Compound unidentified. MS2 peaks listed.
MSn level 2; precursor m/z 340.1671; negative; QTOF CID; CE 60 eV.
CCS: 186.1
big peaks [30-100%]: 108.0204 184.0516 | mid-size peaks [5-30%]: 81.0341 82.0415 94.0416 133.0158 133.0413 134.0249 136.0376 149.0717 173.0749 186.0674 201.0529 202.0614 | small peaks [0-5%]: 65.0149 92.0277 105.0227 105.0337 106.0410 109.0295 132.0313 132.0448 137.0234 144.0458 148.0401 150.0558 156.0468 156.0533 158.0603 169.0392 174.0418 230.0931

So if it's [M-H]-, the molecule itself is 340.1671 + 1.0073 = 341.1744 Da.
Tolerance 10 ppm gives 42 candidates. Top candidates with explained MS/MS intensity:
C19H23N3O3 +1.3 ppm, 97%
C17H28NO4P -3.6 ppm, 90%
C18H28ClNO3 -4.1 ppm, 86%
C15H19N9O +9.1 ppm, 90%
Looks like C19H23N3O3 is the answer: fragments fit, +1.3 ppm, RDBE 10.
Top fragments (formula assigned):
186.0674 C10H8N3O-, loss of C9H14O2
149.0717 C8H9N2O-, loss of C11H13NO2
133.0413 C7H5N2O-, loss of C12H17NO2
108.0204 C4H2N3O-, loss of C15H20O2
94.0416 C4H4N3-, loss of C15H18O3
82.0415 C3H4N3-, loss of C16H18O3
81.0341 C5H5O-, loss of C14H17N3O2
Hence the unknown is COc1cccc(Cn2nccc2NC(=O)CC2C=CCC2)c1OC, corresponding to C19H23N3O3.
